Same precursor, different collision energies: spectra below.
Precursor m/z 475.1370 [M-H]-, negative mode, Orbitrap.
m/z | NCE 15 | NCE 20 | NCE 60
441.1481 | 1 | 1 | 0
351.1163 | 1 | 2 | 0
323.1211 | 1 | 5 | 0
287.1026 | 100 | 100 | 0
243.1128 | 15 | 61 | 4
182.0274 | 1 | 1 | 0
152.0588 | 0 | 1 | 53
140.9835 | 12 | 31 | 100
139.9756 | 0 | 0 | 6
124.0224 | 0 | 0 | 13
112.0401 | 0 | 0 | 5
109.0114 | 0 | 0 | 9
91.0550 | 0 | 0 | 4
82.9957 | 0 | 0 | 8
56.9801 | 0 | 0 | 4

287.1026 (C15H15N2O4-) dominates at low energy and 140.9835 (C6H5S2-) at high energy.
Fragment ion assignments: 287.1026 C15H15N2O4-, 243.1128 C14H15N2O2-, 140.9835 C6H5S2-, 124.0224 C6H6NS-. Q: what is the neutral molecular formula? C23H28N2O5S2. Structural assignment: CCOC(=O)C(CCc1ccccc1)NC1CSC(c2cccs2)CN(CC(=O)O)C1=O. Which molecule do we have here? Temocapril.
